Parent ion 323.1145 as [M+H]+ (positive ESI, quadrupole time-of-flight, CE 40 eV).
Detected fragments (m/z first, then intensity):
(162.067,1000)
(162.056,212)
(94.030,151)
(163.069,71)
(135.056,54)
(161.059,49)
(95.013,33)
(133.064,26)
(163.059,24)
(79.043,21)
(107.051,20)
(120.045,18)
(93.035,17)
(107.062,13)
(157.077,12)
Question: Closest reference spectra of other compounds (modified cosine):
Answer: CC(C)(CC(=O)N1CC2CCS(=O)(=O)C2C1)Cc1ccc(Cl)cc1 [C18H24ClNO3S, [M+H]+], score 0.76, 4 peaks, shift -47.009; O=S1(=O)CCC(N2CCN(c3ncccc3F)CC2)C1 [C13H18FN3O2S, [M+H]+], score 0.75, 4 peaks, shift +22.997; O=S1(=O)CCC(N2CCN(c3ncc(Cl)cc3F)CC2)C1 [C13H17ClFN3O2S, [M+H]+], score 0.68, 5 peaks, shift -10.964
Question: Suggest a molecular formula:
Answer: C17H14N4O3
Question: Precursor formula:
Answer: C17H15N4O3+
Question: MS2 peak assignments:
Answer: 162.067 C8H8N3O+; 162.056 C9H8NO2+; 95.013 C5H3O2+; 94.030 C5H4NO+
Question: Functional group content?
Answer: benzene ring, furan
Question: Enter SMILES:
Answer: Cc1oc(-c2ccco2)nc1COc1cccc(-n2cncn2)c1
